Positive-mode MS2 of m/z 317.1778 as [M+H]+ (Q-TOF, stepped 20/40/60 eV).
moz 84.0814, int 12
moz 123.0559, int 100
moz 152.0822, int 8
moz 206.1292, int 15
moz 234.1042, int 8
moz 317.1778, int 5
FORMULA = C17H21FN4O
FRAGMENTS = 206.1292 C11H16N3O+, 152.0822 C7H10N3O+, 123.0559 C6H7N2O+, 84.0814 C5H10N+
DIAGNOSTIC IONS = 84.0814 = tetrahydropyridinium (piperidine type)
SMILES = Cc1[nH]nc(C(=O)N2CCC(Nc3ccc(F)cc3)CC2)c1C
